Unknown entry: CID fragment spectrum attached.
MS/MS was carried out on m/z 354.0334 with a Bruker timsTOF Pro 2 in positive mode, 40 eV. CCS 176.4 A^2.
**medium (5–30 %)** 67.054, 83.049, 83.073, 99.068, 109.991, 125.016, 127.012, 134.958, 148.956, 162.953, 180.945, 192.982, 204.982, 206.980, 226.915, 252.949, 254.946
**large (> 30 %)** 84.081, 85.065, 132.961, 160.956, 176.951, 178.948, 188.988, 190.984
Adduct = [M+H]+
Neutral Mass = 353.0255
Precursor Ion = C13H18Cl2NO4S+
Fragments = 252.949 C8H7Cl2O3S+; 188.988 C8H7Cl2O+; 160.956 C6H3Cl2O+; 132.961 C5H3Cl2+; 125.016 C7H6Cl+; 85.065 C5H9O+; 84.081 C5H10N+; 67.054 C5H7+
Diagnostic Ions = 125.016 = chlorobenzyl
Formula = C13H17Cl2NO4S
Rdbe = 5
Groups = sulfonamide, benzene ring, aryl chloride
Name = 2,5-dichloro-4-ethoxy-N-[(oxolan-2-yl)methyl]benzene-1-sulfonamide
Smiles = CCOc1cc(Cl)c(S(=O)(=O)NCC2CCCO2)cc1Cl
